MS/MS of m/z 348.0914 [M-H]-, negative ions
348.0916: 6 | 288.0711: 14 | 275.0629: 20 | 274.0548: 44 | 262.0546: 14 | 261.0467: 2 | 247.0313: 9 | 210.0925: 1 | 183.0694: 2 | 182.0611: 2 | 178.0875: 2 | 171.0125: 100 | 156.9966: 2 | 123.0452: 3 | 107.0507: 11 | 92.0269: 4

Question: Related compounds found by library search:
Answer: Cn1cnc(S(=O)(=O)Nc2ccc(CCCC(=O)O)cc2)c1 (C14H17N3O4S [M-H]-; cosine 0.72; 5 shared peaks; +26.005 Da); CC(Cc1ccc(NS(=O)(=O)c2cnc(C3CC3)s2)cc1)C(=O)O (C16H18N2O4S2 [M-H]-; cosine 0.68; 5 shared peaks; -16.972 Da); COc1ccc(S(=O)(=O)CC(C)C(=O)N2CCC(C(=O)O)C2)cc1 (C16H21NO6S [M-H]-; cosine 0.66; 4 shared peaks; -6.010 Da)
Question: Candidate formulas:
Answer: C17H19NO5S (+0.8 ppm), C12H22F3NO3S2 (-1.8 ppm), C13H19NO10 (-6.4 ppm), C14H21Cl2N3O3 (+7.7 ppm); 84 CHNOPSFCl formulas within 10 ppm
Question: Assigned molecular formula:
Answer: C17H19NO5S
Question: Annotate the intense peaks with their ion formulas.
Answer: 288.0711 C15H14NO3S-, 275.0629 C14H13NO3S-, 274.0548 C14H12NO3S-, 262.0546 C13H12NO3S-, 247.0313 C12H9NO3S-, 171.0125 C7H7O3S-, 107.0507 C7H7O-, 92.0269 C6H4O-
Question: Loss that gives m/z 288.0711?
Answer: C2H4O2
Question: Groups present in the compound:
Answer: carboxylic acid; methoxy; aniline nitrogen; sulfonamide; benzene ring
Question: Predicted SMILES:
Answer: COc1cccc(S(=O)(=O)Nc2ccc(CC(C)C(=O)O)cc2)c1
Question: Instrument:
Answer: Bruker timsTOF Pro 2
Question: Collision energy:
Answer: 40 eV
Question: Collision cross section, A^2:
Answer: 184.8
